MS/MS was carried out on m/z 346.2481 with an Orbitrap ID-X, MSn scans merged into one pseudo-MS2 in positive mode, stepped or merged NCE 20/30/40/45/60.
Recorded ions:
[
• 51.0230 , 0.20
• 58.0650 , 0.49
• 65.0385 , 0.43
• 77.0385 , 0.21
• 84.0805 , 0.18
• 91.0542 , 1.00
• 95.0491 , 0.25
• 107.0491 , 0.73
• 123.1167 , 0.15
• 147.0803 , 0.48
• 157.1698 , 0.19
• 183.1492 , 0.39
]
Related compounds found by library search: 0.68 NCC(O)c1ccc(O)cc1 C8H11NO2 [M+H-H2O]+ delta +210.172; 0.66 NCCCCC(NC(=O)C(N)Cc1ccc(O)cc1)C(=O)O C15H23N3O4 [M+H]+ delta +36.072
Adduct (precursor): [M+H]+
Candidate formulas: C15H31F4N3O (+1.4 ppm), C13H28FN9O (+2.1 ppm), C20H31N3O2 (-2.3 ppm); 7 CHNOPSFCl formulas within 5 ppm
Which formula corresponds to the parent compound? C20H31N3O2
Annotated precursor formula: C20H32N3O2+
Key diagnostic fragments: 91.0542 = benzyl/tropylium; 84.0805 = tetrahydropyridinium (piperidine type); 77.0385 = phenyl
From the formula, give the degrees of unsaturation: 7
Substructures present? secondary amine, urea, benzene ring, piperidine
Structure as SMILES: CC1(C)CC(NC(=O)NC2CCCOc3ccccc32)CC(C)(C)N1
